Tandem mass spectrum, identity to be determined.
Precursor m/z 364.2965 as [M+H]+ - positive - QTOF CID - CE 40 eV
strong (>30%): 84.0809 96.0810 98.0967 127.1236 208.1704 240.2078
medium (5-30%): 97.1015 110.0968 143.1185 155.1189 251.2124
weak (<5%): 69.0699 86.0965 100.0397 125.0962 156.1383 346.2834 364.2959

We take [M+H]+, so the intact neutral weighs 364.2965 - 1.0073 = 363.2892 Da.
There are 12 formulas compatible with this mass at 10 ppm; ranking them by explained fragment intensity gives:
C21H37N3O2 +1.8 ppm, 99%
C14H34FN9O +6.0 ppm, 71%
C14H37N9S -0.1 ppm, 47%
C17H33N9 +9.2 ppm, 47%
Given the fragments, C21H37N3O2 is the most plausible formula (+1.8 ppm; RDBE 5).
Fragment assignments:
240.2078 C13H26N3O+, loss of C8H12O
208.1704 C13H22NO+, loss of C8H16N2O
127.1236 C7H15N2+, loss of C14H23NO2
98.0967 C6H12N+, loss of C15H26N2O2
84.0809 C5H10N+, loss of C16H28N2O2
Substructure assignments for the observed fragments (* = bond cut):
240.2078 *N1CC(C)C(CNCC(=O)NCC2CCC2)C1
208.1704 *C1CN(C(=O)CC2CCCCC2)CC1C
127.1236 *CNCC1CN(*)CC1C
98.0967 *CC1CN(*)CC1C
Result: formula C21H37N3O2, SMILES CC1CN(C(=O)CC2CCCCC2)CC1CNCC(=O)NCC1CCC1
